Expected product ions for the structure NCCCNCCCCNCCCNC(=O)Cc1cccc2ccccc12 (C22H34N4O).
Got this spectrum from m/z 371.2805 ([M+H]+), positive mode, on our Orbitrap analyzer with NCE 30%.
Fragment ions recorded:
big peaks (>30%): 112.112 [C7H14N+]	129.139 [C7H17N2+]	226.123 [C15H16NO+]	297.196 [C19H25N2O+]. small peaks (<5%): 58.065 [C3H8N+]	72.081 [C4H10N+]	84.081 [C5H10N+]	297.235.
